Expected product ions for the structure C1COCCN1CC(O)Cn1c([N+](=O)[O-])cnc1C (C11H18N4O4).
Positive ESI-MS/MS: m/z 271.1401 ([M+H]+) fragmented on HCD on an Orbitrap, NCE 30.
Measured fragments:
large (> 30 %) at m/z 100.0753 [C5H10NO+].
medium (5–30 %) at m/z 144.1015 [C7H14NO2+].
small (≤ 5 %) at m/z 98.0597 [C5H8NO+] 126.0909 [C7H12NO+] 271.1398 [C11H19N4O4+].
